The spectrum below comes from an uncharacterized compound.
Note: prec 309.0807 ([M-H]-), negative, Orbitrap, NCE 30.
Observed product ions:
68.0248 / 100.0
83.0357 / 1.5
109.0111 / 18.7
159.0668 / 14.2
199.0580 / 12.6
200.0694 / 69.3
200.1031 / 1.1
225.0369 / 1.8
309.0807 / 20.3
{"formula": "C16H14N4OS", "smiles": "O=C(Nn1cnnc1)C(Sc1ccccc1)c1ccccc1"}
